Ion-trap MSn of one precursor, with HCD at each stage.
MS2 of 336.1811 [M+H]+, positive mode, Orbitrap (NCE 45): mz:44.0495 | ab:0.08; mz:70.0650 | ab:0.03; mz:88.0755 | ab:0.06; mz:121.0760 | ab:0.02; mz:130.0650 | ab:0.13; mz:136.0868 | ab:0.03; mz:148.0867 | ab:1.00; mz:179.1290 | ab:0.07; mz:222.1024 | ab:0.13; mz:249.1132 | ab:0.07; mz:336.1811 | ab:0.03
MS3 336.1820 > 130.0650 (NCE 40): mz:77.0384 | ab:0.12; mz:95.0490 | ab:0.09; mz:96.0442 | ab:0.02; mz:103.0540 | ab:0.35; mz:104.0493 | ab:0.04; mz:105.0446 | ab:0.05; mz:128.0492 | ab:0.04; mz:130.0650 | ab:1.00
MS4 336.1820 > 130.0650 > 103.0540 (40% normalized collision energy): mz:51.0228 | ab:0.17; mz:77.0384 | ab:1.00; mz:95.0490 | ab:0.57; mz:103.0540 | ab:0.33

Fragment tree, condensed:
C19H22N5O+ -(C10H14N4O)-> C9H8N+ -(CHN)-> C8H7+
What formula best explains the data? C19H21N5O. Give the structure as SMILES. CN(C(=O)Cc1c[nH]c2ccccc12)C1CN(c2ccc(C)nn2)C1.
